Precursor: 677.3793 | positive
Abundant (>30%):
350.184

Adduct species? [2M+Na]+
Formula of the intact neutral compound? C19H25N3O2
Formula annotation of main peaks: 350.184 C19H25N3NaO2+
What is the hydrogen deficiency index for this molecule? 9
MS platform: Bruker timsTOF Pro 2
Collision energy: 20 eV
CCS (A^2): 255.2
